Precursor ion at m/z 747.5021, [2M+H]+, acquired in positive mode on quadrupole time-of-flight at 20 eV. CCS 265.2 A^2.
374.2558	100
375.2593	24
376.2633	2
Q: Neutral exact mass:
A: 373.2478
Q: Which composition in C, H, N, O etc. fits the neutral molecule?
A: C20H31N5O2
Q: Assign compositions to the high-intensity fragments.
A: 374.2558 C20H32N5O2+
